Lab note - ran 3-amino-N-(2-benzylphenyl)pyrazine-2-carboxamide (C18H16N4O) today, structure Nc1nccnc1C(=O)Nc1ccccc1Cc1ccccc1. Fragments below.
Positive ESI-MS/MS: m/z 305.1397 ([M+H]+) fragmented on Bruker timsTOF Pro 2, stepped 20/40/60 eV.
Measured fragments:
strong (>30%): 94.0404 [C4H4N3+] 305.1411 [C18H17N4O+]
medium (5-30%): 91.0547 [C7H7+] 122.0355 [C5H4N3O+] 165.0709 [C13H9+] 193.0894 [C14H11N+] 287.1300 [C18H15N4+]
weak (<5%): 106.0658 [C7H8N+] 152.0630 180.0816 [C13H10N+] 192.0817 [C14H10N+] 212.0821 [C12H10N3O+] 227.0940 [C12H11N4O+] 270.1032 [C18H12N3+]
CCS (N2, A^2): 172.3
